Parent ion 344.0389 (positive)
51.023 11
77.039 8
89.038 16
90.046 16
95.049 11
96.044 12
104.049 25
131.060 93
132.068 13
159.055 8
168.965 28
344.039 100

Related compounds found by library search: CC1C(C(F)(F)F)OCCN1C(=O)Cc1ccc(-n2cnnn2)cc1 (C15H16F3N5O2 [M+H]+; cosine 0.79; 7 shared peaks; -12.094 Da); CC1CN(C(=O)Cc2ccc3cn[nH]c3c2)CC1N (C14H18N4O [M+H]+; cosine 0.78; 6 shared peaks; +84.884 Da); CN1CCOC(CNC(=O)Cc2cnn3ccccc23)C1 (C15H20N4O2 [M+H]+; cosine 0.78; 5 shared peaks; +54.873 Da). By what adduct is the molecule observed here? [M+H]+. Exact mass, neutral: 343.0320. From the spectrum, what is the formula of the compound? C16H14BrN3O. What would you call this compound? N-[(3-BROMOPHENYL)METHYL]-2-{1H-PYRROLO[2,3-B]PYRIDIN-3-YL}ACETAMIDE. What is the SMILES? O=C(Cc1c[nH]c2ncccc12)NCc1cccc(Br)c1. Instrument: Orbitrap ID-X, MSn scans merged into one pseudo-MS2. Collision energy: merged NCE 20/40/60.
